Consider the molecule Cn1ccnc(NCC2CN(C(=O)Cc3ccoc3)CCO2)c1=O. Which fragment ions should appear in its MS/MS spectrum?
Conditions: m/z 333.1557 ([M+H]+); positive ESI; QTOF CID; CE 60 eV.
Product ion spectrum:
80.050 20
81.034 59
83.061 19
95.061 6
100.076 11
109.040 12
111.056 44
121.064 8
125.059 10
126.067 12
136.087 8
138.067 100
149.059 11
150.067 7
164.083 77
182.093 14
Collision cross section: 174.9
